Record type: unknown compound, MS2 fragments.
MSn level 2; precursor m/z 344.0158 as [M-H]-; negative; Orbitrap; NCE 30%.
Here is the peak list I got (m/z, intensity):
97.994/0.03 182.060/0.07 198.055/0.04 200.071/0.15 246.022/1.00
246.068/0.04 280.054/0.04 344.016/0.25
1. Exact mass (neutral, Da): 345.0242
2. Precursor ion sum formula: C15H10N3O3S2-
3. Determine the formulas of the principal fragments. 246.022 C12H8NO3S-; 182.060 C12H8NO-; 97.994 C3H2N2S-
4. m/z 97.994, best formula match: C3H2N2S-
5. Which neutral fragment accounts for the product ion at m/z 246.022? C3H2N2S
6. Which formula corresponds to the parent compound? C15H11N3O3S2
7. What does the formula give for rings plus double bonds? 12
8. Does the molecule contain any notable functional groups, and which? lactam; sulfonamide; benzene ring; thiazole
9. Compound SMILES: c12c3cccc1c(S(=O)(=O)Nc1nccs1)ccc2N(C)C3=O
